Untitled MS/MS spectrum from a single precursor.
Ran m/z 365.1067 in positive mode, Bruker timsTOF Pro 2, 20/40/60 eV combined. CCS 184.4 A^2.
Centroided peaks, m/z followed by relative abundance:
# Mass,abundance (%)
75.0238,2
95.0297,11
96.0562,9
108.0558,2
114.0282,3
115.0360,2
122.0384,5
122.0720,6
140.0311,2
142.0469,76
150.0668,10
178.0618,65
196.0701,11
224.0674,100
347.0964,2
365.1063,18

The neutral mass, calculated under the [M+H]+ assumption, is 365.1067 - 1.0073 = 364.0994 Da.
Mass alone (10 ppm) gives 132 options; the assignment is C16H14F2N4O4, error +3.1 ppm, RDBE 11.
Proposed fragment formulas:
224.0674 C9H10N3O4+, loss of C7H5F2N
196.0701 C8H10N3O3+, loss of C8H5F2NO
142.0469 C7H6F2N+, loss of C9H9N3O4
122.0384 C7H5FN+, loss of C9H10FN3O4
95.0297 C6H4F+, loss of C10H11FN4O4
Which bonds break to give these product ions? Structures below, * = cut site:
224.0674 *C(=O)CC(*)C(=O)Nc1ccn(CC(=O)O)n1
142.0469 *CN(*)c1ccc(F)cc1F
What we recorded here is 2-{3-[1-(2,4-difluorophenyl)-5-oxopyrrolidine-3-amido]-1H-pyrazol-1-yl}acetic acid, with formula C16H14F2N4O4 and SMILES O=C(O)Cn1ccc(NC(=O)C2CC(=O)N(c3ccc(F)cc3F)C2)n1.
